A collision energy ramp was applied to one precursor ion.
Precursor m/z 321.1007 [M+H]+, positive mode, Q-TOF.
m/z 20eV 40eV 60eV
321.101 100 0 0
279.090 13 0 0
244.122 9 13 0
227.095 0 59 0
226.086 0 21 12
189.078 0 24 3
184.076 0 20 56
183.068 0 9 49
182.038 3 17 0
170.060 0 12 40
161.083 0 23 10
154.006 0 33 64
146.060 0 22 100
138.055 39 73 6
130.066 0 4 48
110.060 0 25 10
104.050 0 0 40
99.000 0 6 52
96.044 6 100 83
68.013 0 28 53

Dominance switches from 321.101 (C16H18ClN2O3+) to 146.060 (C9H8NO+) across the collision energy range.
Fragment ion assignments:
279.090 C14H16ClN2O2+, 244.122 C14H16N2O2+, 226.086 C14H12NO2+, 182.038 C9H9ClNO+, 154.006 C7H5ClNO+, 146.060 C9H8NO+, 138.055 C7H8NO2+, 130.066 C9H8N+
Deduce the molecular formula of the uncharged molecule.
C16H17ClN2O3
Give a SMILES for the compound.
CCc1noc(C)c1C(=O)N1CC(C)Oc2c(Cl)cccc21
